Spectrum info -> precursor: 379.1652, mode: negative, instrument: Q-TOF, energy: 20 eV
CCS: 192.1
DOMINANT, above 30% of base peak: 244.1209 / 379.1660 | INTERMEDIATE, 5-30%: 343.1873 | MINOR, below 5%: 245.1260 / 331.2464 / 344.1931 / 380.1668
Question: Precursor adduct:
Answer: [M+Cl]-
Question: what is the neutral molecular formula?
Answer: C17H24N6O2
Question: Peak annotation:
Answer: 343.1873 C17H23N6O2-; 244.1209 C12H14N5O-
Question: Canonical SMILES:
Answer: C(C)(C)(C)NC(=O)N1CCC(NC(=O)c2ccc3nncn3c2)CC1
Question: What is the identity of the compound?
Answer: N-tert-butyl-4-{[1,2,4]triazolo[4,3-a]pyridine-6-amido}piperidine-1-carboxamide
